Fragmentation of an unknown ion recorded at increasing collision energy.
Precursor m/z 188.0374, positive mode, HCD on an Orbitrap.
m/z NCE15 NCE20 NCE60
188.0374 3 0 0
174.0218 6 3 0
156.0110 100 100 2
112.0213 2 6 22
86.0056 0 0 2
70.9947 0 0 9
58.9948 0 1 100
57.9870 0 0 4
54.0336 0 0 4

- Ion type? [M+H]+
- Identify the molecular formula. C7H9NO3S
- Output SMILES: COC(C)c1ncc(C(=O)O)s1
